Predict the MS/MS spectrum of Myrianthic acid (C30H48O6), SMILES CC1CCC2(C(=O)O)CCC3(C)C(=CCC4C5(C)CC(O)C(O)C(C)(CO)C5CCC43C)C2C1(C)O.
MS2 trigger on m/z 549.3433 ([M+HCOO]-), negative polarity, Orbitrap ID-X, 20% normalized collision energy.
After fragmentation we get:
179.0711 / 600
503.1745 / 97
503.3357 / 999 C30H47O6-
